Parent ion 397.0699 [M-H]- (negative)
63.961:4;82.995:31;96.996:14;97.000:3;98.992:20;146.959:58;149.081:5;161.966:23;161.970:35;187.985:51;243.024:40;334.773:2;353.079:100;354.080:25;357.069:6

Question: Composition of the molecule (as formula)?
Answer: C17H19FN2O4S2
Question: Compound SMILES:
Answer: O=C(O)C(c1ccccc1F)N1CCC(NS(=O)(=O)c2cccs2)CC1
Question: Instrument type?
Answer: Bruker timsTOF Pro 2
Question: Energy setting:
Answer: 40 eV
Question: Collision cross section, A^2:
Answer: 196.4
